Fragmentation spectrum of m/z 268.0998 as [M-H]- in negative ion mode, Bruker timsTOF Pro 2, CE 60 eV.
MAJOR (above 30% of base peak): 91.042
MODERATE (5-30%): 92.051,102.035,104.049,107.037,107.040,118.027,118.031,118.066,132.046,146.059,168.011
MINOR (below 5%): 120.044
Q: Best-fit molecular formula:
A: C13H19NO3S
Q: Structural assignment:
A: OC1CCCC1Nc1ccc(S(=O)(=O)CC)cc1
